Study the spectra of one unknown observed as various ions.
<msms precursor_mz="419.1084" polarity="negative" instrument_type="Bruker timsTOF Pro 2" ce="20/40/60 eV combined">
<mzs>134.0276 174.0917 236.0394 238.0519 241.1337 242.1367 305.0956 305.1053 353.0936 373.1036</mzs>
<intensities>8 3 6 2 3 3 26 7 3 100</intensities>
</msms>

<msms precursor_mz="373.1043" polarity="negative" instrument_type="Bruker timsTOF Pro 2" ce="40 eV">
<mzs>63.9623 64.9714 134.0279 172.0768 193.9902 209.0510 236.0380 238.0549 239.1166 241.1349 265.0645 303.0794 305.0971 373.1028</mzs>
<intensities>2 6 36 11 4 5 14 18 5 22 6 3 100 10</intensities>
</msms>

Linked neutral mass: 374.1102 from 419.1084 as [M+HCOO]-; 374.1116 from 373.1043 as [M-H]-
formula: C16H20F2N2O4S
fragments: from the [M-H]- precursor, 238.0549 C11H12NO3S-, 236.0380 C11H10NO3S-, 172.0768 C11H10NO-, 134.0279 C4H8NO2S-, 64.9714 HO2S-
smiles: O=C(c1cccc(S(=O)(=O)NCC2CC2)c1)N1CCC(OC(F)F)C1
